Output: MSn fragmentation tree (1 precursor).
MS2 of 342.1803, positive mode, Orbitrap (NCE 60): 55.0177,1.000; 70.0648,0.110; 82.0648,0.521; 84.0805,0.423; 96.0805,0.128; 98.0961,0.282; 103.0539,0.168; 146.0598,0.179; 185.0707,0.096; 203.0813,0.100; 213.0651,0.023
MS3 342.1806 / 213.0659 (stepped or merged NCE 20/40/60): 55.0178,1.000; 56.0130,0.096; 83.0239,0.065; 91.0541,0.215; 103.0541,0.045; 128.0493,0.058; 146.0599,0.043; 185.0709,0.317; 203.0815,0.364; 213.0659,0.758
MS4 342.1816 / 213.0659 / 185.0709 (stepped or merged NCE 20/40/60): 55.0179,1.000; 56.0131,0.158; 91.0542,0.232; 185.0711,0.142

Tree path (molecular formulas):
C19H24N3O3+, minus C7H15NO gives C12H9N2O2+, minus CO gives C11H9N2O+
Precursor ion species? [M+H]+
Elemental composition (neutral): C19H23N3O3
Structure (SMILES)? CCOC1CCCN(C(=O)Cn2cnc(-c3ccccc3)cc2=O)C1
